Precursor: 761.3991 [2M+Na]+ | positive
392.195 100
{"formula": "C21H27N3O3", "instrument": "Bruker timsTOF Pro 2", "collision_energy": "40 eV", "ccs": "282.0"}
